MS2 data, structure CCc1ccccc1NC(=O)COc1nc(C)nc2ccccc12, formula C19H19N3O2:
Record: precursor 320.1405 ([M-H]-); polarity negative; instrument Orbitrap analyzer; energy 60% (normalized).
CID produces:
M/Z: 199.050, 159.056, 171.055, 173.071
norm. int.: 100, 65, 40, 17
ann: C11H7N2O2-, C9H7N2O-, C10H7N2O-, C10H9N2O-
